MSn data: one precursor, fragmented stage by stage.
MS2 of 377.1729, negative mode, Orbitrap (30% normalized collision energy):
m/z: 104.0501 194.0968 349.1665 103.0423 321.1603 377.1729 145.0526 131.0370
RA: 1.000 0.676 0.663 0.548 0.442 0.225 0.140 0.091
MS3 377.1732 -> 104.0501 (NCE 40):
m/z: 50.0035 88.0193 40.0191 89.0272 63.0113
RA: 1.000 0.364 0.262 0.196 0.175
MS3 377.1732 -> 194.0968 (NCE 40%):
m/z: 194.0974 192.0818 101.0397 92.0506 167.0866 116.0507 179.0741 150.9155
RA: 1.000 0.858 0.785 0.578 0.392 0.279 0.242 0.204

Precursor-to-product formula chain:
C20H21N6O2- -(C13H15N5O2)-> C7H6N-
- Which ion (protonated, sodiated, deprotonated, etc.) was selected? [M-H]-
- From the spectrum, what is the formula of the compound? C20H22N6O2
- Report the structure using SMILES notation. O=C(CN1CCC(OCc2ccccc2)C1)Nc1cccc(-c2nn[nH]n2)c1
